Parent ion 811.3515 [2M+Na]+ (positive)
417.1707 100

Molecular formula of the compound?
C22H23FN4O2
Instrument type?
Bruker timsTOF Pro 2
CE:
40 eV
Collision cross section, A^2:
287.9
